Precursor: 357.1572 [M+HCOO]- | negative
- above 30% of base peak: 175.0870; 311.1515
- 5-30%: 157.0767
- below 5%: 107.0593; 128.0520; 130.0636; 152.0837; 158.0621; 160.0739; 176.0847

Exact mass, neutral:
312.1586
Proposed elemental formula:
C17H20N4O2
Major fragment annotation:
311.1515 C17H19N4O2-; 175.0870 C10H11N2O-; 157.0767 C10H9N2-
Any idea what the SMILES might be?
Cn1cc(CCC(=O)N2CC(C(N)=O)Cc3ccccc32)cn1
Which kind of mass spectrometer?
Bruker timsTOF Pro 2
Which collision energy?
stepped 20/40/60 eV
CCS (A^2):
184.6
